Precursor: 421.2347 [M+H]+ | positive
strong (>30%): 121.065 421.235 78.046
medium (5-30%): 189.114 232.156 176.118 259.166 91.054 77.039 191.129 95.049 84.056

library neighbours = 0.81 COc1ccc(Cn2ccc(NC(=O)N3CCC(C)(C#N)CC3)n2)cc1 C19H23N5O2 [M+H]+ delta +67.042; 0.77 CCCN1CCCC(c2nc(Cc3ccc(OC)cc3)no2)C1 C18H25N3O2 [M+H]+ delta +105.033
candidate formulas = C23H28N6O2 (+0.1 ppm), C20H37O7P (-0.6 ppm), C20H29FN6O3 (-2.6 ppm), C28H33FS (-3.0 ppm), C16H33FN8S2 (+4.9 ppm); 50 CHNOPSFCl formulas within 5 ppm
formula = C23H28N6O2
fragments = 176.118 C10H14N3+, 121.065 C8H9O+, 78.046 C6H6+
smiles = COc1ccc(CCC(=O)Nc2cnn(-c3ncncc3N3CCC(C)CC3)c2)cc1
name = 3-(4-METHOXYPHENYL)-N-{1-[5-(4-METHYLPIPERIDIN-1-YL)PYRIMIDIN-4-YL]-1H-PYRAZOL-4-YL}PROPANAMIDE
instrument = Orbitrap ID-X, MSn scans merged into one pseudo-MS2
collision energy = NCE 20/40/45/60 merged
